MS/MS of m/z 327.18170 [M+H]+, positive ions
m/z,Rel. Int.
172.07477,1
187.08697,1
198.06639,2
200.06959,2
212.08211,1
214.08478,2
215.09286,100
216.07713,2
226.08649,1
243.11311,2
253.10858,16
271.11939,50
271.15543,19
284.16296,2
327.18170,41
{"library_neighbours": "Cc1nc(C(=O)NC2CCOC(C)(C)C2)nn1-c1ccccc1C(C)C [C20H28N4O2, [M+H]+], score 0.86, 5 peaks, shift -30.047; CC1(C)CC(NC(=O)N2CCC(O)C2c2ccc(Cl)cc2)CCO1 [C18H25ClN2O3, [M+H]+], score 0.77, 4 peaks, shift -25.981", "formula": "C18H22N4O2", "precursor_ion": "C18H23N4O2+", "rdbe": "10", "groups": "amide; methoxy; benzene ring; pyridine; pyrazole", "smiles": "CCC(=O)Nc1nn(CC(C)C)c2nc3ccc(OC)cc3cc12", "instrument": "Orbitrap ID-X", "collision_energy": "NCE 45"}
